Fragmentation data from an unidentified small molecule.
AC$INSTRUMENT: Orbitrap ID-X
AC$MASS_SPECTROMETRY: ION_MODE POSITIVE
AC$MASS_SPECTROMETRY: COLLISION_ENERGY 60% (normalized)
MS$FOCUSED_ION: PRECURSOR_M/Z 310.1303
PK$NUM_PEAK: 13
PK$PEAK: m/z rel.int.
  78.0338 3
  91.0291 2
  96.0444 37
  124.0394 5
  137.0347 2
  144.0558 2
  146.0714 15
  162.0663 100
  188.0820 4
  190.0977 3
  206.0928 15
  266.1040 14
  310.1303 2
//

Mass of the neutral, [M+H]+ basis: 310.1303 - 1.0073 = 309.1230 Da
Of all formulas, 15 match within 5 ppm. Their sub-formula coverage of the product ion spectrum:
C16H15N5O2 +1.5 ppm, 100%
C13H16FN5O3 -2.2 ppm, 100%
C14H20N3O3P -3.9 ppm, 93%
Candidate C16H15N5O2 preferred (+1.5 ppm, RDBE 12); candidates such as C13H16FN5O3 achieve the same coverage only with more heteroatom kinds.
Fragment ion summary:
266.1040 C14H12N5O+, loss of C2H4O
78.0338 C5H4N+, loss of C11H12N4O2
Substructures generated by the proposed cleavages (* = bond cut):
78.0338 *c1ccccn1
Annotated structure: 4-{4-[5-(PYRIDIN-2-YL)-1,2,4-OXADIAZOL-3-YL]PYRIDIN-2-YL}MORPHOLINE (C16H15N5O2), c1ccc(-c2nc(-c3ccnc(N4CCOCC4)c3)no2)nc1
